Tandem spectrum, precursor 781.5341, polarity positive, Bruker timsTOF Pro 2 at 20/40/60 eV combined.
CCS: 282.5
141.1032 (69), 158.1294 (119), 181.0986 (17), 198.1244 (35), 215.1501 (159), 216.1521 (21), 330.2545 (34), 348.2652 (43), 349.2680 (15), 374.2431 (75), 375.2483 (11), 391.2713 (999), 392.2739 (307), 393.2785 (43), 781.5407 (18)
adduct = [2M+H]+
neutral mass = 390.2631
formula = C21H34N4O3
fragments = 391.2713 C21H35N4O3+, 215.1501 C9H19N4O2+, 158.1294 C7H16N3O+
groups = amide; urea; piperidine
smiles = NC(=O)N1CCCC(CNC(=O)CNC(=O)CC23CC4CC(CC(C4)C2)C3)C1
name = 3-({2-[2-(adamantan-1-yl)acetamido]acetamido}methyl)piperidine-1-carboxamide
